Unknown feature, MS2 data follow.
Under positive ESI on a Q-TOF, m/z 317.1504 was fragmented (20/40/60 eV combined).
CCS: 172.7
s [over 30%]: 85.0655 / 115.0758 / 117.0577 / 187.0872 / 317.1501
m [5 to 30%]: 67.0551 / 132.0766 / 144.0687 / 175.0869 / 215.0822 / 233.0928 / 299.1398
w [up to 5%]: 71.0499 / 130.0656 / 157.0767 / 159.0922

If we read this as [M+H]+, the neutral should be 317.1504 - 1.0073 = 316.1431 Da.
45 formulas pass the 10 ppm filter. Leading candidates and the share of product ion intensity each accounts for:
C8H22FN6O4P +2.2 ppm, 80%
C17H20N2O4 +2.6 ppm, 83%
C8H25N6O3PS -4.8 ppm, 62%
C15H17FN6O -5.3 ppm, 61%
C10H17FN8O3 +7.5 ppm, 77%
Assigned: C17H20N2O4; ppm error +2.6; rings + double bonds 9.
Consistent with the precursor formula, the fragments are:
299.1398 C17H19N2O3+, loss of water (H2O)
187.0872 C11H11N2O+, loss of C6H10O3
117.0577 C8H7N+, loss of C9H14NO4
115.0758 C6H11O2+, loss of C11H10N2O2
85.0655 C5H9O+, loss of C12H12N2O3
Each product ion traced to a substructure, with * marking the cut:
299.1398 *CCCC(*)COCC(=O)Nc1ccccc1-c1ncc(C)o1
115.0758 *COCC1CCCO1
85.0655 *CC1CCCO1
Assigned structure Cc1cnc(-c2ccccc2NC(=O)COCC2CCCO2)o1; molecular formula C17H20N2O4.
